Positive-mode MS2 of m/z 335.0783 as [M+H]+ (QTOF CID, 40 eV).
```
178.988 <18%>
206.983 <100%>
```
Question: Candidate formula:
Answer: C14H14ClF3N2O2
Question: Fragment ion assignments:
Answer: 206.983 C8H3ClF3O+; 178.988 C7H3ClF3+
Question: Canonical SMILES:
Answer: CC1CN(C(=O)c2cc(Cl)cc(C(F)(F)F)c2)CC1C(N)=O
Question: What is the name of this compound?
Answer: (3S,4S)-1-[3-chloro-5-(trifluoromethyl)benzoyl]-4-methylpyrrolidine-3-carboxamide
